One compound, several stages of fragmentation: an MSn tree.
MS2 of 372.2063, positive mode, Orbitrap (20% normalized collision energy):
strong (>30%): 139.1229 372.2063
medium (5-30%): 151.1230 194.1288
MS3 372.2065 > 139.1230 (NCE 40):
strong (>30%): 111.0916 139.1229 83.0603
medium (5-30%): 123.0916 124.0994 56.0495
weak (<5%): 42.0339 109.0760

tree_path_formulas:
C16H30N5O3S+ -(C8H15N3O3S)-> C8H15N2+
{"adduct": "[M+H]+", "formula": "C16H29N5O3S", "smiles": "C(C1CCN(C(=O)NCc2c(CC)nn(C)c2CC)CC1)S(N)(=O)=O"}
